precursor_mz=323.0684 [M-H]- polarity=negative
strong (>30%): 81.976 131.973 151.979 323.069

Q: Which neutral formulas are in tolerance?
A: C12H15F3N2O3S (+0.4 ppm), C12H12F4N2O4 (+7.3 ppm), C16H15F2O3P (+9.2 ppm); 85 CHNOPSFCl formulas within 10 ppm
Q: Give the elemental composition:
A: C12H15F3N2O3S
Q: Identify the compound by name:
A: N-{1-[4-(trifluoromethyl)-1,3-thiazol-2-yl]propyl}-1,4-dioxane-2-carboxamide
Q: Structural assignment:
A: CCC(NC(=O)C1COCCO1)c1nc(C(F)(F)F)cs1
Q: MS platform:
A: Bruker timsTOF Pro 2
Q: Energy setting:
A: stepped 20/40/60 eV
Q: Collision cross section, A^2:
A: 169.3
